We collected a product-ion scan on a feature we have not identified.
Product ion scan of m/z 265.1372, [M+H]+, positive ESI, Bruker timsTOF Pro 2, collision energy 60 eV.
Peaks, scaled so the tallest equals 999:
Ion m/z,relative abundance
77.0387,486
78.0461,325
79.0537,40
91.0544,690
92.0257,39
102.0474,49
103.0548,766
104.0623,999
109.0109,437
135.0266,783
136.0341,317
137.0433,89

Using [M+H]+, the arithmetic 265.1372 - 1.0073 gives 264.1299 Da for M.
10 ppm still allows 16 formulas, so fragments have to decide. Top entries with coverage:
C14H20N2OS +1.1 ppm, 90%
C19H17F -5.7 ppm, 59%
C16H21ClO +6.9 ppm, 59%
C7H17FN8S +6.9 ppm, 80%
C14H17FN2O2 +9.5 ppm, 60%
Since C14H20N2OS explains more fragment intensity than any rival, it was chosen (+1.1 ppm, RDBE 6).
Product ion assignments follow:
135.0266 C8H7S+, loss of C6H14N2O
109.0109 C6H5S+, loss of C8H16N2O
104.0623 C8H8+, loss of C6H13N2OS
103.0548 C8H7+, loss of C6H14N2OS
91.0544 C7H7+, loss of C7H14N2OS; benzyl/tropylium
78.0461 C6H6+, loss of C8H15N2OS
77.0387 C6H5+, loss of C8H16N2OS; phenyl
Fragment-to-structure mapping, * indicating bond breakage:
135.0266 *c1ccc(SCC)cc1
109.0109 *Sc1ccc(*)cc1
104.0623 *c1ccc(C(*)C)cc1
103.0548 *c1ccc(C(*)C)cc1
Identified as CCSc1ccc(C(C)NC(=O)N2CCC2)cc1 (molecular formula C14H20N2OS).
